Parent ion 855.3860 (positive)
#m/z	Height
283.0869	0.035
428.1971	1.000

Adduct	[2M+H]+
Formula	C18H29N5O5S
Smiles	COCCC1COCCN1C(=O)Nc1ccc(N2CCN(S(C)(=O)=O)CC2)nc1
Instrument	Bruker timsTOF Pro 2
Collision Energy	40 eV
Ccs	282.2
